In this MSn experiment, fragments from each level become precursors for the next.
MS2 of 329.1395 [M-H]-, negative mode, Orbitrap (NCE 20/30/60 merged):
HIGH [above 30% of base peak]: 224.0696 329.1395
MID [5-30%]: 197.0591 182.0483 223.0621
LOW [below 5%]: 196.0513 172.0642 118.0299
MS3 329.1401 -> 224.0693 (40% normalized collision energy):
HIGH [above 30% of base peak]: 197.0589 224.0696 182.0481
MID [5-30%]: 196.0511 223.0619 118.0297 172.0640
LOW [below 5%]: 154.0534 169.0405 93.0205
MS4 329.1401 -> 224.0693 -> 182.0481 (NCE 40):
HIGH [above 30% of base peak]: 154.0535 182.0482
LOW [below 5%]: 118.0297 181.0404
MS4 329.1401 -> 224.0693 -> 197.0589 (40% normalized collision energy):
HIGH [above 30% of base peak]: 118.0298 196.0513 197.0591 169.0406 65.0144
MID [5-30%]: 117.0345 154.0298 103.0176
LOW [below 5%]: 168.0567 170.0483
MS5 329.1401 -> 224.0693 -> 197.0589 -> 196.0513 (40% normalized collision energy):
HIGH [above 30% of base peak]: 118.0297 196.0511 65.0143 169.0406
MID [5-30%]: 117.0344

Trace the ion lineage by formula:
C20H17N4O- -(C8H9)-> C12H8N4O- -(CH2N2)-> C11H6N2O-
C20H17N4O- -(C8H9)-> C12H8N4O- -(CHN)-> C11H7N3O- -(H)-> C11H6N3O-
1. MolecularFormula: C20H18N4O
2. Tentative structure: CC(Nc1ncnc2[nH]c(-c3ccc(O)cc3)cc12)c1ccccc1
